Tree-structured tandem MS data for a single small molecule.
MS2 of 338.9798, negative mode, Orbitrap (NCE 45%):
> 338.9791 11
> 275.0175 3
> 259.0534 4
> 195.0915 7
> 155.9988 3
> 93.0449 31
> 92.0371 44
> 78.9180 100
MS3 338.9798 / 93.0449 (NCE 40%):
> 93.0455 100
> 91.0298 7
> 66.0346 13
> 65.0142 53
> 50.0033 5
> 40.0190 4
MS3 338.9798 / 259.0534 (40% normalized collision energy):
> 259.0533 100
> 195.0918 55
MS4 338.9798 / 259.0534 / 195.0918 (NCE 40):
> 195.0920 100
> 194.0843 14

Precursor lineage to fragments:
C13H12BrN2O2S-, minus C8H7BrO2S gives C5H5N2-
C13H12BrN2O2S-, minus BrH gives C13H11N2O2S-
PRECURSOR_TYPE: [M-H]-
Formula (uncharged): C13H13BrN2O2S
Elucidated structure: Cc1cc(Br)c(S(=O)(=O)Nc2ccncc2)cc1C
